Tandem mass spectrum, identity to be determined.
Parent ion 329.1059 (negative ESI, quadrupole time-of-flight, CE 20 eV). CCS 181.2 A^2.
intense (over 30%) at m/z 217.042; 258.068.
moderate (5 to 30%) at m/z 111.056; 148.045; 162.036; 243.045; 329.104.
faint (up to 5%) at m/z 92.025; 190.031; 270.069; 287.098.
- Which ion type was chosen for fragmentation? [M-H]-
- What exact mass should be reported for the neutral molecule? 330.1128
- What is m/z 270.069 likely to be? C14H9FN3O2-
- Name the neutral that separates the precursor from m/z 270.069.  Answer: C2H5NO
- Which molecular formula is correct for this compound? C16H15FN4O3
- Unsaturation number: 11
- Structure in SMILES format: CC(=O)NCCc1noc(Cc2coc(-c3ccc(F)cc3)n2)n1
